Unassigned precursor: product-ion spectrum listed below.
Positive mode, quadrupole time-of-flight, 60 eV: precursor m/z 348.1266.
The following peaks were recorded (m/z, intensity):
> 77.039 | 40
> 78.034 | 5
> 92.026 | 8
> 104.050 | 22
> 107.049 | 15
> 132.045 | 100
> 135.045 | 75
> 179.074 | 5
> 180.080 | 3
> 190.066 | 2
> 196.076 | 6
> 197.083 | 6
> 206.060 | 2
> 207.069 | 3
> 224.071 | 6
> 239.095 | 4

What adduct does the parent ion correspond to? [M+H]+
Which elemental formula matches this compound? C18H21NO4S
Please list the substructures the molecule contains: amide, sulfone, methoxy, benzene ring
Top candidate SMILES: COc1ccc(C(=O)Nc2cccc(CS(=O)(=O)C(C)C)c2)cc1
